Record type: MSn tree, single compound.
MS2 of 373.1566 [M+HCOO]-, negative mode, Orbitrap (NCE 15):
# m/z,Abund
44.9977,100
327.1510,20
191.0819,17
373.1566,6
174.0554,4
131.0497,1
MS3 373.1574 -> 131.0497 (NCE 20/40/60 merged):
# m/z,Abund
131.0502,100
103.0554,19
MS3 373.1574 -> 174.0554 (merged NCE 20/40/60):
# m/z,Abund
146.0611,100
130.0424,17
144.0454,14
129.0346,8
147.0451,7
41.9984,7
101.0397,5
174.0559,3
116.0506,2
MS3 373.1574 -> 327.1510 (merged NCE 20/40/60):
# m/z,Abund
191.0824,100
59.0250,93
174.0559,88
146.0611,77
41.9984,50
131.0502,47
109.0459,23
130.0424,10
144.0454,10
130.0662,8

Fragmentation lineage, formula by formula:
C20H22FN2O4- -(C11H15FN2O3)-> C9H7O-
C20H22FN2O4- -(C10H14FNO2)-> C10H8NO2-
C20H22FN2O4- -(CH2O2)-> C19H20FN2O2-
Formula	C19H21FN2O2
Smiles	CC(Cc1ccccc1F)NC(=O)NC1Cc2ccccc2C1O
